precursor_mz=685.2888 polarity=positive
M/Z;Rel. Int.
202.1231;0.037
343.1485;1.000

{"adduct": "[2M+H]+", "formula": "C19H22N2O2S", "fragments": "202.1231 C13H16NO+", "smiles": "c1cscc1CC(=O)NCc1ccc(C(=O)N2CCCCC2)cc1", "instrument": "Bruker timsTOF Pro 2", "collision_energy": "40 eV", "ccs": "253.8"}
